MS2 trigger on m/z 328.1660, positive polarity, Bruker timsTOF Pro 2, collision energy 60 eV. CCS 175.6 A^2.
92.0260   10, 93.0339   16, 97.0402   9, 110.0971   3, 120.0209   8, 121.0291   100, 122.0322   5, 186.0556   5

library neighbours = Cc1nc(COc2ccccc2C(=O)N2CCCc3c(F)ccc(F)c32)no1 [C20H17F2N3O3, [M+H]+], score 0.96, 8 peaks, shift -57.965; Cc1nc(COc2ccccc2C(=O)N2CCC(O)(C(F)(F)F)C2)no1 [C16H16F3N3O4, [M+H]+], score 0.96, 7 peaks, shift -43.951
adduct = [M+H]+
formula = C18H21N3O3
fragments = 186.0556 C11H8NO2+, 121.0291 C7H5O2+, 97.0402 C4H5N2O+, 93.0339 C6H5O+
smiles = Cc1nc(COc2ccccc2C(=O)N2CC3CCCC3C2)no1
name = 5-methyl-3-[(2-{octahydrocyclopenta[c]pyrrole-2-carbonyl}phenoxy)methyl]-1,2,4-oxadiazole
